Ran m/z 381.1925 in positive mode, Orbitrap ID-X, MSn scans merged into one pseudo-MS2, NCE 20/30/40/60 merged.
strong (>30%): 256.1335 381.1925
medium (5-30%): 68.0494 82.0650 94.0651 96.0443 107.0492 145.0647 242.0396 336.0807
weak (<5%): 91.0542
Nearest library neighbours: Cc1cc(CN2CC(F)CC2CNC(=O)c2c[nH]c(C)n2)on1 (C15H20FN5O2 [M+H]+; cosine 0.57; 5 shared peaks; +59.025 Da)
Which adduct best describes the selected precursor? [M+H-H2O]+
Formula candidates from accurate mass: C18H35FO4S2 (-0.7 ppm), C21H26N4O4 (+1.0 ppm), C18H30ClF3N2O2 (+2.5 ppm), C17H34O8S (-4.1 ppm); 46 CHNOPSFCl formulas within 5 ppm
Suggest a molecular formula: C21H26N4O4
Annotate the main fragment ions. 256.1335 C16H18NO2+; 107.0492 C7H7O+; 96.0443 C5H6NO+; 94.0651 C6H8N+; 68.0494 C4H6N+
Which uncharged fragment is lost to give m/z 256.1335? C5H7N3O
What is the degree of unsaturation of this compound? 11
Assigned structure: CC(=O)Nc1cnn(C2CCN(C(=O)COc3cccc4c3OC(C)(C)C4)C2)c1
